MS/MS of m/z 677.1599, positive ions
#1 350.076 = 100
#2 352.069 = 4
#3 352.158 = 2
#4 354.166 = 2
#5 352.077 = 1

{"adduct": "[2M+Na]+", "neutral_mass": "327.0864", "formula": "C11H16F3N3O3S", "instrument": "Bruker timsTOF Pro 2", "collision_energy": "60 eV", "ccs": "244.2"}
